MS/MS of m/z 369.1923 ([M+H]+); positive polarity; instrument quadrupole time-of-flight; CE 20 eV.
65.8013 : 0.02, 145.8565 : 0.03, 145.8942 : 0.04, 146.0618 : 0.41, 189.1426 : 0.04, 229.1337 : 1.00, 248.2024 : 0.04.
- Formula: C20H24N4O3
- Annotate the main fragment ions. 229.1337 C14H17N2O+; 146.0618 C9H8NO+
- Putative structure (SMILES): COc1ccc(CN2CCCCC2c2nnc(C3CCCO3)o2)cc1C#N
